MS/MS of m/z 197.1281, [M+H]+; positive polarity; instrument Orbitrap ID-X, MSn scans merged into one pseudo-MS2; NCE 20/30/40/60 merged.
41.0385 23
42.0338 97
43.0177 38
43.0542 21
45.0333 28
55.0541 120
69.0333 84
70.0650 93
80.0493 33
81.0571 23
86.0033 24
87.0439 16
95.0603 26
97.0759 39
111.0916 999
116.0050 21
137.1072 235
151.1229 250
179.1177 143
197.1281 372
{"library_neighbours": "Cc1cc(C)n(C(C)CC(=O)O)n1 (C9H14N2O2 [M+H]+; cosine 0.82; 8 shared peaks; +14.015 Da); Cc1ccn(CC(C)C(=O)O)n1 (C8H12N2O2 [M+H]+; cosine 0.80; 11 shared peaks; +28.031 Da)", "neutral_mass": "196.1212", "candidate_formulas": "C10H16N2O2 (-1.8 ppm), C5H17ClN6 (+2.6 ppm)", "formula": "C10H16N2O2", "smiles": "Cc1nn(C(C)CC(=O)O)c(C)c1C"}
